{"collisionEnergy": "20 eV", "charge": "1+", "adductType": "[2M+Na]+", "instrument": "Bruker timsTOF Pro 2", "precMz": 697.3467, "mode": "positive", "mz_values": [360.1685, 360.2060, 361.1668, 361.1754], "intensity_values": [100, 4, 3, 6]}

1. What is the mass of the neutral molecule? 337.1790
2. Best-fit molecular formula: C20H23N3O2
3. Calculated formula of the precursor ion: C40H46N6NaO4+
